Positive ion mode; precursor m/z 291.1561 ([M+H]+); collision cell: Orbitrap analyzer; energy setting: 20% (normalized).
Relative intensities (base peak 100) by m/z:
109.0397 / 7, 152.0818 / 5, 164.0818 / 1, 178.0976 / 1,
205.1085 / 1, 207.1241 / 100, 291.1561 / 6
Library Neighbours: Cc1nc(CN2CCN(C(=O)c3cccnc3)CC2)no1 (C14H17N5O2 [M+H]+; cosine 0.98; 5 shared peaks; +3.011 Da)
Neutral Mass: 290.1491
Formula: C13H18N6O2
Precursor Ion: C13H19N6O2+
Fragments: 207.1241 C10H15N4O+, 152.0818 C7H10N3O+, 109.0397 C5H5N2O+
Smiles: Cc1nc(CN2CCN(C(=O)c3ccnn3C)CC2)no1
